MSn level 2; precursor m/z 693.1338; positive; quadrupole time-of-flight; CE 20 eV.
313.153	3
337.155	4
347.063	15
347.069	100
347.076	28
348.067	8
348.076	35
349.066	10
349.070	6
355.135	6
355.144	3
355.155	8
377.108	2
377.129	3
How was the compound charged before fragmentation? [2M+H]+
Give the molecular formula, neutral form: C16H14N2O5S
